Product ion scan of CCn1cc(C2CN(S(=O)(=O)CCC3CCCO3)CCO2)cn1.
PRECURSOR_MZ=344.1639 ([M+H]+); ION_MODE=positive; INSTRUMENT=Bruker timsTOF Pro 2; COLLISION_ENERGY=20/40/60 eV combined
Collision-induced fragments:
(81.0707 16),
(97.0656 11),
(150.1032 44),
(163.0430 24),
(180.1140 13),
(181.1219 100),
(280.2026 12),
(344.1642 24)
CCS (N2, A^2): 181.5
